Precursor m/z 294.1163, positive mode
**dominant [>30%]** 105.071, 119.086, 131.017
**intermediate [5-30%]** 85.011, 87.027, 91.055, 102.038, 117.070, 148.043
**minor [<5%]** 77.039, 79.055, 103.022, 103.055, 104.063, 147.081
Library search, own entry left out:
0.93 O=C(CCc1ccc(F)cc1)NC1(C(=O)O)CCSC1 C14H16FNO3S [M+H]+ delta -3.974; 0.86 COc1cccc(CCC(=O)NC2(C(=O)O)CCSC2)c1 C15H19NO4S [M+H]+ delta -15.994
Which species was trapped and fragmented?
[M+H]+
What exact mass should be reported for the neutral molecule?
293.1086
Formula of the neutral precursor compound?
C15H19NO3S
Peak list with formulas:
148.043 C5H10NO2S+, 131.017 C5H7O2S+, 119.086 C9H11+, 105.071 C8H9+, 102.038 C4H8NS+, 91.055 C7H7+, 87.027 C4H7S+, 85.011 C4H5S+
Identify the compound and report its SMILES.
C1(NC(=O)CCc2ccc(C)cc2)(C(=O)O)CCSC1
Instrument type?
Bruker timsTOF Pro 2
Which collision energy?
40 eV
CCS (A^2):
161.3
